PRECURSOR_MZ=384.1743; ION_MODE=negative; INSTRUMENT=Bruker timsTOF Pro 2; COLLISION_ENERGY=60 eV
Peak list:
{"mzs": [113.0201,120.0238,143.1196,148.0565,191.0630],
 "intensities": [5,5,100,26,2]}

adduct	[M+HCOO]-
candidate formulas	C17H23F2N3O2 (+0.8 ppm), C12H26FN5O3S (+6.1 ppm), C10H26N7O4P (-6.8 ppm), C12H21F4N7 (-9.9 ppm); 32 CHNOPSFCl formulas within 10 ppm
formula	C17H23F2N3O2
precursor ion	C18H24F2N3O4-
groups	amide, urea, benzene ring, aryl fluoride
smiles	CC(C)(C)C(=O)NCCNC(=O)N1CCc2c(F)ccc(F)c2C1
